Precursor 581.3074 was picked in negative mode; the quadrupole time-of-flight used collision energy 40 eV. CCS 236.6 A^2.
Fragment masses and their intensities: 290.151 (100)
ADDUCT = [2M-H]-
FORMULA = C15H21N3O3
FRAGMENTS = 290.151 C15H20N3O3-
